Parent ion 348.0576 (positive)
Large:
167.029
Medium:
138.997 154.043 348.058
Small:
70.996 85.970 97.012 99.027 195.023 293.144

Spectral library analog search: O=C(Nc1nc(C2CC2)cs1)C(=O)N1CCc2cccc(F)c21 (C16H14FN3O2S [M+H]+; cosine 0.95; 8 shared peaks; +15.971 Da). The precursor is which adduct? [M+H]+. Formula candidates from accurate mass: C19H7F2N3O2 (-0.9 ppm), C16H14ClN3O2S (+2.3 ppm), C7H15F5N3O3PS (+3.3 ppm), C9H10F5N5O2S (+8.0 ppm), C8H15F2N5O4S2 (-8.7 ppm); 107 CHNOPSFCl formulas within 10 ppm. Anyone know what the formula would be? C16H14ClN3O2S. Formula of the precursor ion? C16H15ClN3O2S+. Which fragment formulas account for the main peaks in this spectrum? 154.043 C6H8N3S+, 138.997 C5H3N2OS+. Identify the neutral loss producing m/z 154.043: C10H7ClO2. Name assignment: 2-(5-chloro-2,3-dihydro-1H-indol-1-yl)-N-(4-cyclopropyl-1,3-thiazol-2-yl)-2-oxoacetamide. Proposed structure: O=C(Nc1nc(C2CC2)cs1)C(=O)N1CCc2cc(Cl)ccc21. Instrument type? Bruker timsTOF Pro 2. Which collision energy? 20/40/60 eV combined. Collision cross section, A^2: 184.6.
